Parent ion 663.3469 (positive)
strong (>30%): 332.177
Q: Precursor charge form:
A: [2M+H]+
Q: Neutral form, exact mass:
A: 331.1696
Q: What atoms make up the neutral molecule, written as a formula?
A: C18H22FN3O2
Q: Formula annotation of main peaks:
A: 332.177 C18H23FN3O2+
Q: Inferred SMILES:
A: Cc1cnn(-c2ccc(C(C)NC(=O)C3CCOCC3)cc2F)c1
Q: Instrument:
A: Bruker timsTOF Pro 2
Q: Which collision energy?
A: 20 eV
Q: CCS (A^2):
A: 254.1
